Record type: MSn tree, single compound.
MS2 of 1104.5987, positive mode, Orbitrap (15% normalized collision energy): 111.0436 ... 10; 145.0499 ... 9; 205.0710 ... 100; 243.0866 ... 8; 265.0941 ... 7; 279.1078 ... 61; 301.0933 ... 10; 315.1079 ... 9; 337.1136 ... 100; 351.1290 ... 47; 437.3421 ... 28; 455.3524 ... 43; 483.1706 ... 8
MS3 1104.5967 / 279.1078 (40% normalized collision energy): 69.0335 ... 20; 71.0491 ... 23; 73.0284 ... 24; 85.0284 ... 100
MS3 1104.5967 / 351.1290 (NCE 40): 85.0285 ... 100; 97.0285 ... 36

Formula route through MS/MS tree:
C54H90NO22+, minus C43H71NO14 gives C11H19O8+
C54H90NO22+, minus C40H67NO12 gives C14H23O10+
Adduct: [M+NH4]+
Formula: C54H86O22
Smiles: CC(=O)OC1C(O)COC(OC2C(C)OC(OC3C(OC4C(OC5CCC6(C)C(CCC7(C)C6CC=C6C8CC(C)(C)CCC8(C(=O)O)CCC67C)C5(C)CO)OC(CO)C(O)C4O)OCC(O)C3O)C(O)C2O)C1O
